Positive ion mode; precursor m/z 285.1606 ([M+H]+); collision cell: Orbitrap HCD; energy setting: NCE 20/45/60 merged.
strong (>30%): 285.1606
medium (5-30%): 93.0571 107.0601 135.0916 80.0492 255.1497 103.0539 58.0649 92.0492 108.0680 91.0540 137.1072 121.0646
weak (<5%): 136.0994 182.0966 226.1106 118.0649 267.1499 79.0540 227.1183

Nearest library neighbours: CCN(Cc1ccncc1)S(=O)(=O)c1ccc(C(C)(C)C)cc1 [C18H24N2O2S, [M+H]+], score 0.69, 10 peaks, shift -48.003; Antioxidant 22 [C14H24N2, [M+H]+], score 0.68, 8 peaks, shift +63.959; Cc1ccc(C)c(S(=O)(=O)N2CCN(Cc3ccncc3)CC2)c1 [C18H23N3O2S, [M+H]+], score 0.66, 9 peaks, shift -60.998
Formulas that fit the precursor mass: C11H26Cl2N4 (-0.5 ppm), C14H21FN2O3 (-1.0 ppm), C8H22FN6O2P (+2.6 ppm), C17H20N2O2 (+3.0 ppm), C7H18F2N8O2 (+4.4 ppm); 11 CHNOPSFCl formulas within 5 ppm
Provide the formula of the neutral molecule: C17H20N2O2
How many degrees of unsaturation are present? 9
Putative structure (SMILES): CCN(Cc1ccncc1)C(=O)C(CO)c1ccccc1
Which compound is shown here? tropicamide
